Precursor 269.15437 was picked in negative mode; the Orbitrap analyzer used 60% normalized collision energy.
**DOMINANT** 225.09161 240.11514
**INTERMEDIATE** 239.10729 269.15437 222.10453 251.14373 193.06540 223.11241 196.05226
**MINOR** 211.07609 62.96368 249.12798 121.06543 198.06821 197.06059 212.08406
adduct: [M-H]-
fragments: 251.14373 C18H19O-; 240.11514 C16H16O2-; 239.10729 C16H15O2-; 225.09161 C15H13O2-; 222.10453 C16H14O-
neutral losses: H2O (water) to 251.14373
formula: C18H22O2
rdbe: 8
smiles: CCCc1ccc(O)c(-c2cc(CCC)ccc2O)c1
name: Tetrahydromagnolol
